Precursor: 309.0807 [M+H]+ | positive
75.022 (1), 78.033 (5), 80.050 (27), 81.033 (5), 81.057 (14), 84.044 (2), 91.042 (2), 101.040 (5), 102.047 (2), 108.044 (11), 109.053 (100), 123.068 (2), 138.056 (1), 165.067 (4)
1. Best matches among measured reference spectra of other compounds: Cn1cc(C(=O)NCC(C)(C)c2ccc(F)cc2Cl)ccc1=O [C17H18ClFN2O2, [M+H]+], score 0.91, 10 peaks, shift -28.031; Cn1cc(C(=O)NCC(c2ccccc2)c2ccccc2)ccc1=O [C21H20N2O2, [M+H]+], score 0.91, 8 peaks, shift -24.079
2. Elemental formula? C15H14ClFN2O2
3. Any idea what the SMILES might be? Cn1cc(C(=O)NCCc2c(F)cccc2Cl)ccc1=O
4. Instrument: Bruker timsTOF Pro 2
5. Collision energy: 60 eV
6. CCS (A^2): 171.6
